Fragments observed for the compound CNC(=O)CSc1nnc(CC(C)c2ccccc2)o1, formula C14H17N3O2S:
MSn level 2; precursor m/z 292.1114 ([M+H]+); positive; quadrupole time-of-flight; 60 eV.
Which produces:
143.073 11
130.065 10
127.054 13
117.070 11 C9H9+
116.050 100
115.055 43
105.070 65 C8H9+
103.055 20 C8H7+
91.055 24 C7H7+
89.039 61 C7H5+
79.054 21 C6H7+
77.039 28 C6H5+
